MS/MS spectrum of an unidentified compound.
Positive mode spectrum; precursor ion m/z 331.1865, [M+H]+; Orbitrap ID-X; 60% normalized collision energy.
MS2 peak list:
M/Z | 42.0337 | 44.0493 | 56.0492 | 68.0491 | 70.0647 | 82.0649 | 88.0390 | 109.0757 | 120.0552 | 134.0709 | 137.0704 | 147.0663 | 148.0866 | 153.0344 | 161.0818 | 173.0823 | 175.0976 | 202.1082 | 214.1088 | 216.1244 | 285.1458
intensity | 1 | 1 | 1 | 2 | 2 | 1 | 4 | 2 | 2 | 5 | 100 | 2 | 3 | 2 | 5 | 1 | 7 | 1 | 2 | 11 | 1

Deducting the [M+H]+ adduct from the precursor gives 331.1865 - 1.0073 = 330.1792 Da.
With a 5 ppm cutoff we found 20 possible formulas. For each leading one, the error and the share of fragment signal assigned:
C15H26N2O6 +0.4 ppm, 73%
C16H30N2OS2 -2.2 ppm, 70%
C16H22N6O2 -3.6 ppm, 97%
C14H21F3N6 +3.8 ppm, 22%
C16H27FN2O2S +4.5 ppm, 74%
m/z 216.1244 unexplained by C16H27FN2O2S; explained by C16H22N6O2 as C11H14N5+.
We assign C16H22N6O2, which fits the MS/MS peaks best (-3.6 ppm; RDBE = 9).
With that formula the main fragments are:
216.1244 C11H14N5+, loss of C5H9NO2
175.0976 C9H11N4+, loss of C7H12N2O2
161.0818 C8H9N4+, loss of C8H14N2O2
137.0704 C7H9N2O+, loss of C9H14N4O
134.0709 C7H8N3+, loss of C9H15N3O2
Best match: CC(=O)Nc1cnn(C2CCN(C(=O)c3c(C)nn(C)c3C)C2)c1 [C16H22N6O2]
